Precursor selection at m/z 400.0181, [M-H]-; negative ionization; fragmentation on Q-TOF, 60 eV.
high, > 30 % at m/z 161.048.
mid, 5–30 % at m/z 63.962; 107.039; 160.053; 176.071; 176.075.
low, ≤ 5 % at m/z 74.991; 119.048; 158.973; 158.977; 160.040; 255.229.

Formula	C17H17Cl2NO4S
Precursor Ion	C17H16Cl2NO4S-
Groups	amide, sulfone, methoxy, benzene ring, aryl chloride
Smiles	COc1ccccc1NC(=O)C(C)S(=O)(=O)Cc1ccc(Cl)cc1Cl
Name	2-[(2,4-dichlorophenyl)methanesulfonyl]-N-(2-methoxyphenyl)propanamide
